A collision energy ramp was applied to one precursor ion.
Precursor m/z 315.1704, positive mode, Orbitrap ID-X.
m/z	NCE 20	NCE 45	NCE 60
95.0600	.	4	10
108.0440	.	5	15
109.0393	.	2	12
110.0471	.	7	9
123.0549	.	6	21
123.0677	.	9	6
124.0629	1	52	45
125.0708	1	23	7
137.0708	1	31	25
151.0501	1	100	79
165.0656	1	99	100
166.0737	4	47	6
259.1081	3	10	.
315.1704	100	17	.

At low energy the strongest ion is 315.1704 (C18H23N2O3+), but at high energy 165.0656 (C8H9N2O2+) outgrows it.
- So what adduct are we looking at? [M+H]+
- Assign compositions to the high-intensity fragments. 166.0737 C8H10N2O2+, 165.0656 C8H9N2O2+, 151.0501 C7H7N2O2+, 137.0708 C7H9N2O+, 125.0708 C6H9N2O+, 124.0629 C6H8N2O+, 123.0549 C6H7N2O+, 109.0393 C5H5N2O+
- Based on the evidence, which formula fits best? C18H22N2O3
- Library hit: 2-(4-tert-butylphenoxy)-N-(6-methoxypyridin-3-yl)acetamide
- 2D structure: COc1ccc(NC(=O)COc2ccc(C(C)(C)C)cc2)cn1
